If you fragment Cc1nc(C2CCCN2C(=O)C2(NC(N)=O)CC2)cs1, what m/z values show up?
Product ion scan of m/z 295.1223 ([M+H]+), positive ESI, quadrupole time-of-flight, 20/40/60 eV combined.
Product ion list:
BEGIN PEAKS
(152.053 1000) = C8H10NS+
(169.080 758) = C8H13N2S+
(278.096 483) = C13H16N3O2S+
(252.117 453) = C12H18N3OS+
(111.027 304) = C6H7S+
(234.106 247) = C12H16N3S+
(77.039 175)
(295.123 157) = C13H19N4O2S+
END PEAKS
Collision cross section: 163.1
